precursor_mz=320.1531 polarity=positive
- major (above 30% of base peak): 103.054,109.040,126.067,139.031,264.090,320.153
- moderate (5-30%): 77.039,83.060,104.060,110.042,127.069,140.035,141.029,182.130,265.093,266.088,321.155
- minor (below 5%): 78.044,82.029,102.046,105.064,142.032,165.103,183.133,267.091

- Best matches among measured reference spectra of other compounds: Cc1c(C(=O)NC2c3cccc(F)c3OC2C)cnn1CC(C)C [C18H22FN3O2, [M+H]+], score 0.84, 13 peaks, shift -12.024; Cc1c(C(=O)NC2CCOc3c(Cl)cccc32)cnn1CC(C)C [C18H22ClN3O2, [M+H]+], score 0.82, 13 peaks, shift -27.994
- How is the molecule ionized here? [M+H]+
- What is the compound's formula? C17H22ClN3O
- Assign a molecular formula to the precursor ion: C17H23ClN3O+
- Assign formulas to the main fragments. 264.090 C13H15ClN3O+; 139.031 C8H8Cl+; 126.067 C5H8N3O+; 109.040 C5H5N2O+; 103.054 C8H7+
- Substructure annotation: amide, benzene ring, pyrazole, aryl chloride
- Suggested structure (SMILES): CC(C)(C)n1ncc(C(=O)NC(C)c2cccc(Cl)c2)c1C
- Compound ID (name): 1-tert-butyl-N-[1-(3-chlorophenyl)ethyl]-5-methyl-1H-pyrazole-4-carboxamide
- Instrument: Bruker timsTOF Pro 2
- CE: 20/40/60 eV combined
- CCS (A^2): 182.1
